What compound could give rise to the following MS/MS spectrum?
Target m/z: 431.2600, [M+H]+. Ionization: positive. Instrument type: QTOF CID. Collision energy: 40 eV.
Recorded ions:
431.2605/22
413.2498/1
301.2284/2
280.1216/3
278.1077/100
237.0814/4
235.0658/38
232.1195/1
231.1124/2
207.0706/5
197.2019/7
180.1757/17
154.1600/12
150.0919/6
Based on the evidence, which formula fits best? C22H34N6OS. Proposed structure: CSc1nc2nc(C)c(CC(=O)NCCN3CCC4(CCCCC4)CC3)c(C)n2n1.
